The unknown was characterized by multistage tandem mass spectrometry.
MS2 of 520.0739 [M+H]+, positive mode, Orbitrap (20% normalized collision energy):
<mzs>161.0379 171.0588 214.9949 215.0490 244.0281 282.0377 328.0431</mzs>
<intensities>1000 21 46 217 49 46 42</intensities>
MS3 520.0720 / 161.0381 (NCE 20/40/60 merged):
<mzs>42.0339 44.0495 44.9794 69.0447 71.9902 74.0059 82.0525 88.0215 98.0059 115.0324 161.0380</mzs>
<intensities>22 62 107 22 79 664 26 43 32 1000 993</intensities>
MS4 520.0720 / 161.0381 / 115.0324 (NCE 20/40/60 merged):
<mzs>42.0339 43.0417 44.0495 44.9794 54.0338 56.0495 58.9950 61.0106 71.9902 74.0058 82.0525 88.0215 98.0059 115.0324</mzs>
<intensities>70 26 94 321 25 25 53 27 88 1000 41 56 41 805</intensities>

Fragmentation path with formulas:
C16H22N7O7S3+, minus C11H13N5O5S2 gives C5H9N2O2S+, minus CH2O2 gives C4H7N2S+
What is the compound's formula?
C16H21N7O7S3
Proposed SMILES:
COC1(NC(=O)CSCC(N)C(=O)O)C(=O)N2C(C(=O)O)=C(CSc3nnnn3C)CSC21
Q: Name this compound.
Cefminox
